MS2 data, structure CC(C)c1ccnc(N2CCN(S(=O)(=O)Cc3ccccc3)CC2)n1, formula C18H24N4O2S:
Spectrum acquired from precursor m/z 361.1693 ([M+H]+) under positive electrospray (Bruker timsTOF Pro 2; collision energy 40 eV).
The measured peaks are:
[205.1455,14] <C11H17N4+>; [188.1188,2] <C11H14N3+>; [164.1189,15] <C9H14N3+>; [150.1032,2] <C8H12N3+>; [149.0952,2]; [138.1034,15] <C7H12N3+>; [91.0545,100] <C7H7+>
Collision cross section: 181.4
